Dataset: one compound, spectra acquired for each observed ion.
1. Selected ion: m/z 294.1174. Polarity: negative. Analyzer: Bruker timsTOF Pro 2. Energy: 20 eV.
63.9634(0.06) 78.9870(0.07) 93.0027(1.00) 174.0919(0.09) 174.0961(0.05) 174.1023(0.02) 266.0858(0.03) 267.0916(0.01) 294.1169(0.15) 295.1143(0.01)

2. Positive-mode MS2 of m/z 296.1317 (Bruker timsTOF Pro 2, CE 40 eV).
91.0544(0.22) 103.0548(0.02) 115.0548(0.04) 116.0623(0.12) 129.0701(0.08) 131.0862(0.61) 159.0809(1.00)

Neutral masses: 295.1247 from 294.1174 as [M-H]-; 295.1244 from 296.1317 as [M+H]+.
Q: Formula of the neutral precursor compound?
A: C15H21NO3S
Q: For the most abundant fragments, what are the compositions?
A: from the [M-H]- precursor, 174.0919 C11H12NO-, 93.0027 C2H5O2S-, 78.9870 CH3O2S-, 63.9634 O2S-
Q: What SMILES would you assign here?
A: CCS(=O)(=O)CCNC(=O)c1ccc(C)c2c1CCC2
